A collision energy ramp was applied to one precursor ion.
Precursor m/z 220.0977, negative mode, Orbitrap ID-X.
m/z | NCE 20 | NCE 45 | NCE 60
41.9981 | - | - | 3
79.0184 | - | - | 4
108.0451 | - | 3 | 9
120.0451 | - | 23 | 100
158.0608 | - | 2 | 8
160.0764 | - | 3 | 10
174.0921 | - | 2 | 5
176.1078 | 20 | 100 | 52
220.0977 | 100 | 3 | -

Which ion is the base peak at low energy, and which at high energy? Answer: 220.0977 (C12H14NO3-) and 120.0451 (C7H6NO-), respectively.
1. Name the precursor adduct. [M-H]-
2. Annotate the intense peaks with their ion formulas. 176.1078 C11H14NO-; 160.0764 C10H10NO-; 120.0451 C7H6NO-
3. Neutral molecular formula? C12H15NO3
4. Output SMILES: CC1(C)CCc2[nH]c(=O)c(C(=O)O)cc2C1
